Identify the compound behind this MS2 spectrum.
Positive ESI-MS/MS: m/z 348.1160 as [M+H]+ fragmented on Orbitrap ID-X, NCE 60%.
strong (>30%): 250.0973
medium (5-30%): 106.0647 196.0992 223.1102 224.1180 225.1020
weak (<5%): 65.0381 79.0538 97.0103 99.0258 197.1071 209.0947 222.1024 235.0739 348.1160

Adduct [M+H]+ -> M = 348.1160 - 1.0073 = 347.1087 Da
formula_candidates=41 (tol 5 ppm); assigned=C20H17N3OS; error=-1.5 ppm; rdbe=14
Annotated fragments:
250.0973 C15H12N3O+, loss of C5H6S
224.1180 C14H14N3+, loss of C6H4OS
223.1102 C14H13N3+, loss of C6H5OS
106.0647 C7H8N+, loss of C13H10N2OS
99.0258 C5H7S+, loss of C15H11N3O
Annotated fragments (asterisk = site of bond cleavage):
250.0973 *C(=O)Nc1ccc(-c2nc3ccc(C)cc3[nH]2)cc1
224.1180 *Nc1ccc(-c2nc3ccc(C)cc3[nH]2)cc1
223.1102 *Nc1ccc(-c2nc3ccc(C)cc3[nH]2)cc1
99.0258 *Cc1cccs1
Answer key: N-[4-(5-methyl-1H-benzimidazol-2-yl)phenyl]-2-(2-thienyl)acetamide (C20H17N3OS); SMILES Cc1ccc2nc(-c3ccc(NC(=O)Cc4cccs4)cc3)[nH]c2c1
Remember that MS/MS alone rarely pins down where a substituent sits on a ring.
